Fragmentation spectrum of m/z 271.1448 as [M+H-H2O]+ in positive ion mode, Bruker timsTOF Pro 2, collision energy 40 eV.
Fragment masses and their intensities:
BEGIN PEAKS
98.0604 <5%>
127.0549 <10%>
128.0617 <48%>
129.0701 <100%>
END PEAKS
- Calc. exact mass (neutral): 288.1474
- Best-matching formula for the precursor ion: C16H19N2O2+
- Top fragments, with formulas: 129.0701 C10H9+; 128.0617 C10H8+; 127.0549 C10H7+
- Label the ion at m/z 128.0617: C10H8+
- Name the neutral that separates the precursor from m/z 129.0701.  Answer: C6H10N2O2
- Assigned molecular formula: C16H20N2O3
- Rings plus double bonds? 8
- What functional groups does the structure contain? amide, lactam, alcohol, benzene ring
- Enter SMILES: CN1C(=O)CCC1C(=O)NCC1(O)Cc2ccccc2C1
